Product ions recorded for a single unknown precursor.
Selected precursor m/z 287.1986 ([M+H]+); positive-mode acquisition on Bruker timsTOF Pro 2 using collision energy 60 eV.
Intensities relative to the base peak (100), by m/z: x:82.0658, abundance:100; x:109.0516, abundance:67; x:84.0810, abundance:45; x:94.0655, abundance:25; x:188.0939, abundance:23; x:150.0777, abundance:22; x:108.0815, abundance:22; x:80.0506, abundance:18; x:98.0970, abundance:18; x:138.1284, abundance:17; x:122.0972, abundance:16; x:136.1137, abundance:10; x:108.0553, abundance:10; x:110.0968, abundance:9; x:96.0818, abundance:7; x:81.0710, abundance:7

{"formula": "C15H22N6", "name": "N-{5-methyl-[1,2,4]triazolo[1,5-a]pyrimidin-7-yl}-1-(2-methylprop-2-en-1-yl)piperidin-4-amine", "smiles": "C=C(C)CN1CCC(Nc2cc(C)nc3ncnn23)CC1"}
